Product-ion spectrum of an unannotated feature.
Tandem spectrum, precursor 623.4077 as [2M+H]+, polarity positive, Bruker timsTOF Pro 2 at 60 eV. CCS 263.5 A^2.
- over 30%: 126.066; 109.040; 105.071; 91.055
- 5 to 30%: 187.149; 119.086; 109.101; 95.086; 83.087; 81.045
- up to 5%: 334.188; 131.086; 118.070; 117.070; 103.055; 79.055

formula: C19H25N3O
smiles: O=C(Cc1ccn[nH]1)NC(CC1CCCCC1)c1ccccc1
